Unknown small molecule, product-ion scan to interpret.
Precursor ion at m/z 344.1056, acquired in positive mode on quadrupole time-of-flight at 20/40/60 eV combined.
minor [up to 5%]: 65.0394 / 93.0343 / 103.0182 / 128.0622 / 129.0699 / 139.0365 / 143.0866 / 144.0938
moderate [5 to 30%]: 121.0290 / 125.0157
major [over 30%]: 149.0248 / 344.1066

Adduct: [M+H]+
Formula: C19H18ClNO3
Smiles: O=C(O)c1ccc(C(=O)N2CCC(c3ccc(Cl)cc3)CC2)cc1
